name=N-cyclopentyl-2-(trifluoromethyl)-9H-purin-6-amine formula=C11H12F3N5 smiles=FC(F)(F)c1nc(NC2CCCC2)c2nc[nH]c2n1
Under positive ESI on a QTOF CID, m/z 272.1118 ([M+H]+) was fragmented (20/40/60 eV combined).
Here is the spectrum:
68.995 (2), 92.025 (4), 119.036 (39), 134.047 (2), 137.027 (4), 157.033 (4), 164.038 (4), 184.044 (35), 187.024 (8), 204.050 (62), 272.112 (100)
Ion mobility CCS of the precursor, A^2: 158.2
